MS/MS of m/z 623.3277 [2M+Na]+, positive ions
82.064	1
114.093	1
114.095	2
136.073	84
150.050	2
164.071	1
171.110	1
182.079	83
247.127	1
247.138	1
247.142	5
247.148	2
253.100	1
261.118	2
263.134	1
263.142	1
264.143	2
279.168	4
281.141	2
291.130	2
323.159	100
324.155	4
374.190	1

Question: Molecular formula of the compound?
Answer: C14H24N2O5
Question: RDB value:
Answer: 4
Question: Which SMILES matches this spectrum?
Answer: COCC1(C(=O)O)CCCN1C(=O)CNC(=O)C(C)(C)C
Question: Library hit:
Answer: 1-[2-(2,2-dimethylpropanamido)acetyl]-2-(methoxymethyl)pyrrolidine-2-carboxylic acid
Question: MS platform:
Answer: Bruker timsTOF Pro 2
Question: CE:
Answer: 60 eV
Question: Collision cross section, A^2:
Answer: 237.9
